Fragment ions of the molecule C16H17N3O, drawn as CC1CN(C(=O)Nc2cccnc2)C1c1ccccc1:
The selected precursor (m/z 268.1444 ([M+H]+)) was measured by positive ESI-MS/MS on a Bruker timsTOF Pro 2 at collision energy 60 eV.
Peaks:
strong (>30%): 121.040
medium (5-30%): 78.035 91.055 93.045 94.029
